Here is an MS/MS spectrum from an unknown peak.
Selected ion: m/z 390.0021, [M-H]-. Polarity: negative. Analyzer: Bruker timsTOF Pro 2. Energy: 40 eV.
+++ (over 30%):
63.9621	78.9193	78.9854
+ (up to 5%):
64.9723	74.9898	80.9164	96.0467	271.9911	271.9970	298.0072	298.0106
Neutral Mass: 391.0089
Formula: C14H18BrNO5S
Smiles: CCOc1c(Br)cc(C(=O)NC2CCS(=O)(=O)C2)cc1OC
